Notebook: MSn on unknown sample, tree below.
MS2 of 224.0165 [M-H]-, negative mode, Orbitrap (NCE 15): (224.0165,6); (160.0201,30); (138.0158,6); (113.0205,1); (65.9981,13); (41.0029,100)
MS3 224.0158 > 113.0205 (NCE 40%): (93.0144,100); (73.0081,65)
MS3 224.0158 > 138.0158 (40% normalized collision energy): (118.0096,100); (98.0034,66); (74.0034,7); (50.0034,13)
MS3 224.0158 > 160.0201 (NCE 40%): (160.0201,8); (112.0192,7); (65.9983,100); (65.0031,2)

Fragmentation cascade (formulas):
C10H4F2NO3- -(C4HNO3)-> C6H3F2-
C10H4F2NO3- -(CHFO2)-> C9H3FNO-
formula	C10H5F2NO3
smiles	O=C(O)c1cc(-c2c(F)cccc2F)no1
